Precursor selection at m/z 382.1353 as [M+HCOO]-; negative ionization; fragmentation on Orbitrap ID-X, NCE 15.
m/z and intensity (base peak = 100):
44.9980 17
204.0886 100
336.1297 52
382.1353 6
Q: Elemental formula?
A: C14H19N5O5
Q: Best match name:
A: Tecadenoson
Q: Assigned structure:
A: OCC1OC(n2cnc3c(NC4CCOC4)ncnc32)C(O)C1O
